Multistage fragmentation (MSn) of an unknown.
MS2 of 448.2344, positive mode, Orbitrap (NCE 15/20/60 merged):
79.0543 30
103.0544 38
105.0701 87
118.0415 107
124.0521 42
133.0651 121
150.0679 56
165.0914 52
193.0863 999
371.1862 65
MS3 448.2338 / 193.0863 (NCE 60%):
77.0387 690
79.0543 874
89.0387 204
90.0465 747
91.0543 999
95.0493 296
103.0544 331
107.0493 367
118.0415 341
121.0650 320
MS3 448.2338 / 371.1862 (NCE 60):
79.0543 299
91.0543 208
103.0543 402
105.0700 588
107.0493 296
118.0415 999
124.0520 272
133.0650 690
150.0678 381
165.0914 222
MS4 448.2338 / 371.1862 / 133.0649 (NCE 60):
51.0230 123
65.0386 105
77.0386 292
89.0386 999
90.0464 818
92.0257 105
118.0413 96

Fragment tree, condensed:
C24H34NO7+, minus C13H21NO4 gives C11H13O3+
C24H34NO7+, minus C2H7NO2 gives C22H27O5+, minus C13H18O4 gives C9H9O+
1. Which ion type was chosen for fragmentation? [M+NH4]+
2. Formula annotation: C24H30O7
3. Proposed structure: C=CCc1cc(OC)c(OC(C)C(OC(C)=O)c2ccc(OC)c(OC)c2)c(OC)c1
4. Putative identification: Maceneolignan H
